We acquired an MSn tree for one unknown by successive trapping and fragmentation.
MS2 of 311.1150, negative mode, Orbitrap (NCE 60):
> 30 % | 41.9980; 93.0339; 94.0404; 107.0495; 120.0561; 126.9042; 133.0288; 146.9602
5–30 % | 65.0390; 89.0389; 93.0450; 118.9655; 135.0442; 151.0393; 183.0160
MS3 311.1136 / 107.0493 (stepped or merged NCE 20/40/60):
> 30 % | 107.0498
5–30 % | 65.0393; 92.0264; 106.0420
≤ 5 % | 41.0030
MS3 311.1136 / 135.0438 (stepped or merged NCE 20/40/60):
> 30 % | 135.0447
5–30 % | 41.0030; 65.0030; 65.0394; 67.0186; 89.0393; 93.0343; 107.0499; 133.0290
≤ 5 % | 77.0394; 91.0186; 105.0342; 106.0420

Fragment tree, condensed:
C16H15N4O3-, minus C9H8N4O2 gives C7H7O-
ADDUCT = [M-H]-
FORMULA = C16H16N4O3
SMILES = O=C(Cc1ccc2c(c1)OCO2)N1CC(Nc2ccncn2)C1
